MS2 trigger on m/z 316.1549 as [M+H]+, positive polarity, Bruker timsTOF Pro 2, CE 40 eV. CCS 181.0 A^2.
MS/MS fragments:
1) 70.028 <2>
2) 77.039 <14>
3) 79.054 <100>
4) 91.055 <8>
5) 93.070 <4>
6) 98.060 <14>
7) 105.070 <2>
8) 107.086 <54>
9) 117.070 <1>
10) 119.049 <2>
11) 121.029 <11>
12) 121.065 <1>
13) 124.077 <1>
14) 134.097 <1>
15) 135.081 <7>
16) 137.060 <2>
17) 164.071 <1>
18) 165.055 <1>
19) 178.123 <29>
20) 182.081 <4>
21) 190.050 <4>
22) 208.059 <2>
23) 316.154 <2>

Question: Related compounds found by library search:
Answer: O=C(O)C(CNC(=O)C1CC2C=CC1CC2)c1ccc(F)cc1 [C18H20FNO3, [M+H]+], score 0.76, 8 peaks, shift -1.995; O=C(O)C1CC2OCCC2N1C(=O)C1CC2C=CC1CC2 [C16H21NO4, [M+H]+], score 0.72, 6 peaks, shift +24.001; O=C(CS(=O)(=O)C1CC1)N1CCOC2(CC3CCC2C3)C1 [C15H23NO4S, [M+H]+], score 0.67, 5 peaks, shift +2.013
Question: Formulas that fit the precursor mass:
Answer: C18H21NO4 (+1.8 ppm), C8H19F2N7O4 (+3.1 ppm), C8H22FN7O3S (-4.0 ppm), C13H21F4NO3 (+5.9 ppm); 35 CHNOPSFCl formulas within 10 ppm
Question: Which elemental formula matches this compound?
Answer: C18H21NO4
Question: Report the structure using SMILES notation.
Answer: C1C2CC(C1C(=O)NCCOc1ccc(C(=O)O)cc1)C1CC21
